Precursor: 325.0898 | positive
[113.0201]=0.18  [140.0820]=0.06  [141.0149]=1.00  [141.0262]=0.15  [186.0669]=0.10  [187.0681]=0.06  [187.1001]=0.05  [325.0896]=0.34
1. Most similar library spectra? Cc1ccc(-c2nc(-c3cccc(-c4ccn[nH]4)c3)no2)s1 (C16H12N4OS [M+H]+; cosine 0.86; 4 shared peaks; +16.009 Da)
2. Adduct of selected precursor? [M+H]+
3. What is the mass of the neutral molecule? 324.0823
4. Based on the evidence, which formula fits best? C17H10F2N4O
5. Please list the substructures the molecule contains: amide; nitrile; benzene ring; pyrazole; aryl fluoride
6. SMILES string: N#Cc1ccc(-n2nccc2NC(=O)c2ccc(F)cc2F)cc1
7. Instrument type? Bruker timsTOF Pro 2
8. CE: 20/40/60 eV combined
9. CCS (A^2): 174.6
